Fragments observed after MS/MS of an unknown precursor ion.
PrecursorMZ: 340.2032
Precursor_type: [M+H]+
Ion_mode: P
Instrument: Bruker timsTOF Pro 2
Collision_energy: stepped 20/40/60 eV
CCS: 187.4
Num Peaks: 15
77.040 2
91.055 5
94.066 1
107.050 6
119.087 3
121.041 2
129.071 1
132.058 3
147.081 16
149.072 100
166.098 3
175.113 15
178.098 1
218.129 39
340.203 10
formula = C20H25N3O2
smiles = C1CCC(c2ccc(OCC)cc2)N1C(=O)c1[nH]nc2c1CCCC2
